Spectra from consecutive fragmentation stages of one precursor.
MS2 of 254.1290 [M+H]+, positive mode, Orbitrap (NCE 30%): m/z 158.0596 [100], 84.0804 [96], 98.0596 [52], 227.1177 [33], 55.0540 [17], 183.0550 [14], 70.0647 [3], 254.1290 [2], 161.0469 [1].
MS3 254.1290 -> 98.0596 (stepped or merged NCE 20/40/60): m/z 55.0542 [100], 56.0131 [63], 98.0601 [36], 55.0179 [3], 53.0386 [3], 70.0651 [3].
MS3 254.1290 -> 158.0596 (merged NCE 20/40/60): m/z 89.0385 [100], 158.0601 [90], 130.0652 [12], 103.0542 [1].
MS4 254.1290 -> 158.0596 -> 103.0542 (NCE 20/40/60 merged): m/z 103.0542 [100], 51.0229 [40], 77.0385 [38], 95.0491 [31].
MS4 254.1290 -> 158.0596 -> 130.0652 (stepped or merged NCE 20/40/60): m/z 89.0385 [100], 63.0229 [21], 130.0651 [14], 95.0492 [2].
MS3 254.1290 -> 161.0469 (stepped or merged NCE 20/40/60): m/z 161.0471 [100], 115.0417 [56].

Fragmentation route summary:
C15H16N3O+ -(C10H8N2)-> C5H8NO+
C15H16N3O+ -(C5H8N2)-> C10H8NO+ -(C2HNO)-> C8H7+
C15H16N3O+ -(C5H8N2)-> C10H8NO+ -(CO)-> C9H8N+
Best-fit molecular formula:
C15H15N3O
Connectivity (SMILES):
N#CCn1c(C(=O)N2CCCC2)cc2ccccc21
